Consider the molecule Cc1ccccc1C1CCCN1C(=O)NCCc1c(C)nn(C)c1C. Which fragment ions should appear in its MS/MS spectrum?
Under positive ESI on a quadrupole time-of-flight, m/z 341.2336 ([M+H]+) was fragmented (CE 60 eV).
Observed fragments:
81.058[6](C5H7N+)  91.055[68](C7H7+)  103.056[6](C8H7+)  105.071[83](C8H9+)  115.055[22](C9H7+)  117.071[31](C9H9+)  119.050[39]  122.085[8](C7H10N2+)  127.055[6](C10H7+)  128.063[20](C10H8+)  129.070[23](C10H9+)  130.078[58](C10H10+)  137.108[100](C8H13N2+)  143.087[14](C11H11+)  145.102[35](C11H13+)  160.113[10](C11H14N+)
Collision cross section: 171.7
